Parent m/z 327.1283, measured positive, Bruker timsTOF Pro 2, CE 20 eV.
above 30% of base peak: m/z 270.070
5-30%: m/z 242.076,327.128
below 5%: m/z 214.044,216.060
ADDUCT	[M+H]+
FORMULA	C17H18N4OS
PRECURSOR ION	C17H19N4OS+
SMILES	Cc1cc2nnc(SC(C)C(=O)NC3CC3)n2c2ccccc12
